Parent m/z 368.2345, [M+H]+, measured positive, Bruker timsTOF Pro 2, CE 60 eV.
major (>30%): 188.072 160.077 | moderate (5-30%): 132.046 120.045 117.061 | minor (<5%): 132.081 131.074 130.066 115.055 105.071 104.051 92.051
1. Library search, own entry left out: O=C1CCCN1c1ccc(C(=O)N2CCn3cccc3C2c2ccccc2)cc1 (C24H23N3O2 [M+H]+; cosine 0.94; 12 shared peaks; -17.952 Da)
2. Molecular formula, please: C22H29N3O2
3. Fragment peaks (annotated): 188.072 C11H10NO2+, 160.077 C10H10NO+, 132.046 C8H6NO+, 120.045 C7H6NO+, 115.055 C9H7+
4. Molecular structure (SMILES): O=C(c1ccc(N2CCCC2=O)cc1)N1CCC2C(CCCN2C2CC2)C1
